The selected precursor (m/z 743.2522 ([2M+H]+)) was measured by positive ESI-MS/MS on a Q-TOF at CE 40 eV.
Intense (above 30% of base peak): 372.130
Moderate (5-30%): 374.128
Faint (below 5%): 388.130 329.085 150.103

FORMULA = C18H18FN5OS
SMILES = CC(NC(=O)c1cnc(-c2ccccc2F)s1)c1nnc2n1CCCC2
NAME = 2-(2-fluorophenyl)-N-(1-{5H,6H,7H,8H-[1,2,4]triazolo[4,3-a]pyridin-3-yl}ethyl)-1,3-thiazole-5-carboxamide
